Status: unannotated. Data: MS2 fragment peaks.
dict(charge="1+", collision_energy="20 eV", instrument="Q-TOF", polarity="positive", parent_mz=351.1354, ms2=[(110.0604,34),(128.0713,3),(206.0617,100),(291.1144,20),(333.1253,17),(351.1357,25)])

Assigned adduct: [M+H]+. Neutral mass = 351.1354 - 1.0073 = 350.1281 Da.
Considering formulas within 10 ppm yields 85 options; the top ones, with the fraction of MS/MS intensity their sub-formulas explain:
C17H19FN2O5 +0.9 ppm, 100%
C13H18N8O2S +2.2 ppm, 100%
C20H18N2O4 +4.2 ppm, 100%
Tie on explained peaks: C17H19FN2O5 vs C20H18N2O4. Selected C17H19FN2O5 at +0.9 ppm, RDBE 9.
Product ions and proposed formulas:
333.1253 C17H18FN2O4+, loss of water (H2O)
291.1144 C15H16FN2O3+, loss of acetic acid (C2H4O2)
206.0617 C11H9FNO2+, loss of C6H11NO3
110.0604 C6H8NO+, loss of C11H12FNO4
Best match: O=C(O)CC1CN(C(=O)c2cc(N3CCCC3=O)ccc2F)CCO1 [C17H19FN2O5]
